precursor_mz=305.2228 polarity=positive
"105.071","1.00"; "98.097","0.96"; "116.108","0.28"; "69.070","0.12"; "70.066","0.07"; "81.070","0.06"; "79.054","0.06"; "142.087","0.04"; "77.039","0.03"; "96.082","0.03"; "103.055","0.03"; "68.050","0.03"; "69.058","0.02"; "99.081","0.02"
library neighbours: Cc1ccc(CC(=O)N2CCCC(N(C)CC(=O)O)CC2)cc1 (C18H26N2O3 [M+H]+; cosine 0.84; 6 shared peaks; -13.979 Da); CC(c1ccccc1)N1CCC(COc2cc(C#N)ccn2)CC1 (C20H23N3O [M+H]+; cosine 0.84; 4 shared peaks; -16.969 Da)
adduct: [M+H]+
formula: C18H28N2O2
fragments: 116.108 C6H14NO+; 105.071 C8H9+; 98.097 C6H12N+; 70.066 C4H8N+; 69.070 C5H9+
smiles: CCC(Cc1ccc(C)cc1)NC(=O)N1CCC(C(C)O)C1
instrument: Bruker timsTOF Pro 2
collision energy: 40 eV
ccs: 174.7
